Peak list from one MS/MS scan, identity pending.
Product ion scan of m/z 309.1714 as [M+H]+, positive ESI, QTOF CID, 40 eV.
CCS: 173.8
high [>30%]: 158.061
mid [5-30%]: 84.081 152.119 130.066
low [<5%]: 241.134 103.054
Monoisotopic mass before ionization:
308.1637
The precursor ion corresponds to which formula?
C18H21N4O+
Interpreted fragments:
158.061 C10H8NO+, 152.119 C8H14N3+, 130.066 C9H8N+, 84.081 C5H10N+
The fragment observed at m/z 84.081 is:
C5H10N+
Interpret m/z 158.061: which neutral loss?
C8H13N3
Which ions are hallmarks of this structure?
130.066 = indolylmethyl (quinolinium)
Give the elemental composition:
C18H20N4O
How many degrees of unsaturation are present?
11
What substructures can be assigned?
amide; benzene ring; indole; pyrrolidine; pyrazole
Resolved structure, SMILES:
Cc1[nH]c2ccccc2c1C(=O)N1CCCC1Cn1cccn1
